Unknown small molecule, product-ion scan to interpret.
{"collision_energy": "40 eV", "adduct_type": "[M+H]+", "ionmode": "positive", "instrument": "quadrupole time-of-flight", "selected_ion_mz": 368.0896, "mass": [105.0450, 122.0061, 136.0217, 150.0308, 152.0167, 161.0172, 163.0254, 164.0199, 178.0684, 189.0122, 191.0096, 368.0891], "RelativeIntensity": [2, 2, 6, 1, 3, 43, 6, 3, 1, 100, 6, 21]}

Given [M+H]+, one obtains M = 368.0896 - 1.0073 = 367.0823 Da.
134 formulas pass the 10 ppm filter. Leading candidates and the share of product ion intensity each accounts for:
C16H18FN3O2S2 -0.3 ppm, 93%
C10H17F4N3O5S -0.5 ppm, 90%
C13H16F3N3O4S +2.6 ppm, 95%
C19H17N3OS2 +2.8 ppm, 93%
Fragment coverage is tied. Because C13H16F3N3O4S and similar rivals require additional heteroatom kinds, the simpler C19H17N3OS2 is chosen (+2.8 ppm; RDBE 13).
Here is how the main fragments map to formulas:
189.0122 C9H5N2OS+, loss of C10H13NS
161.0172 C8H5N2S+, loss of C11H13NOS
136.0217 C7H6NS+, loss of C12H12N2OS
Cleavage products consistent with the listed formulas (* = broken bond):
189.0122 *C(=O)c1cnc(-c2ccccn2)s1
161.0172 *c1cnc(-c2ccccn2)s1
Identified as CC1CSc2ccccc2N(C(=O)c2cnc(-c3ccccn3)s2)C1 (molecular formula C19H17N3OS2).
